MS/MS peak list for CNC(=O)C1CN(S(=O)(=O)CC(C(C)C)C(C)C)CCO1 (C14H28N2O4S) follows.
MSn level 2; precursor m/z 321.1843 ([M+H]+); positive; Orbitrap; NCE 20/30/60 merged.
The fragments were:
MINOR (up to 5%): 43.0541 [C3H7+]; 44.0493 [C2H6N+]; 56.0492 [C3H6N+]; 58.0649 [C3H8N+]; 71.0489 [C4H7O+]; 116.0702 [C5H10NO2+]; 137.0596; 191.0483 [C6H11N2O3S+]. INTERMEDIATE (5 to 30%): 41.0384 [C3H5+]; 71.0852 [C5H11+]; 321.1844 [C14H29N2O4S+]. DOMINANT (over 30%): 57.0696 [C4H9+]; 86.0596 [C4H8NO+]; 145.0968 [C6H13N2O2+].
